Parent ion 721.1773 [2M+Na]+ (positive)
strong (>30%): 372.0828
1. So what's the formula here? C15H15F4NO4
2. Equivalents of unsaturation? 7
3. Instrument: Bruker timsTOF Pro 2
4. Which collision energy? 20 eV
5. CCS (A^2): 240.8
